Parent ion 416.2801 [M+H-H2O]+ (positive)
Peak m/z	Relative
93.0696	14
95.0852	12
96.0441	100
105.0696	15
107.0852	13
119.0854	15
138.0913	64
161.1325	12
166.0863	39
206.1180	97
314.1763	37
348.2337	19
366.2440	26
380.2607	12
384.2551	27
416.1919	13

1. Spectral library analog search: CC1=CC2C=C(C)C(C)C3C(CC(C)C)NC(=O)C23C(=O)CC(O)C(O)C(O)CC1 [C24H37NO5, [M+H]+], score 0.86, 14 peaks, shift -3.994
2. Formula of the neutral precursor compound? C25H39NO5
3. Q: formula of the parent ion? C25H38NO4+
4. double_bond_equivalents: 7
5. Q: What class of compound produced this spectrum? Alkaloids and derivatives > Cytochalasans > Aspochalasins
6. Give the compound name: Flavichalasine F
7. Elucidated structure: C1(O)C(O)CCC(C)=CC2C=C(C)C(C)C3C(CC(C)C)NC(=O)C23C(=O)CC1OC
8. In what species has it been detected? Aspergillus flavipes
9. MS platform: Orbitrap ID-X
10. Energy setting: merged NCE 20/30/60
